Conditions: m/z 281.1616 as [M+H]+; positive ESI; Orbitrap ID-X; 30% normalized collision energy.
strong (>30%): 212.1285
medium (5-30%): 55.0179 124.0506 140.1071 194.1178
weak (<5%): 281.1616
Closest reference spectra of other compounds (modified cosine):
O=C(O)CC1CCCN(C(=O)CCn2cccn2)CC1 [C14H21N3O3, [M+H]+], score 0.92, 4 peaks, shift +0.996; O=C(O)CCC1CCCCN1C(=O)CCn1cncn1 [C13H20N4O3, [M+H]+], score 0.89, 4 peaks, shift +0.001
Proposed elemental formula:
C13H20N4O3
Major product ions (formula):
212.1285 C11H18NO3+, 194.1178 C11H16NO2+, 140.1071 C8H14NO+, 124.0506 C5H6N3O+, 55.0179 C3H3O+
Structural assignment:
O=C(O)CCC1CCCN(C(=O)CCn2cncn2)C1
Molecule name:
3-{1-[3-(1H-1,2,4-triazol-1-yl)propanoyl]piperidin-3-yl}propanoic acid
